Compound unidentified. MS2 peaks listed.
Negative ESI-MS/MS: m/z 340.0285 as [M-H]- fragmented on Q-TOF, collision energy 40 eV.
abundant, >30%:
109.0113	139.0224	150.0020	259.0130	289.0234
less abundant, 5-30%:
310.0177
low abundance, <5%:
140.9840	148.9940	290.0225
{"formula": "C15H13F2NO2S2", "smiles": "O=C(Nc1ccc(SC(F)F)cc1)c1cc2c(s1)CCOC2"}
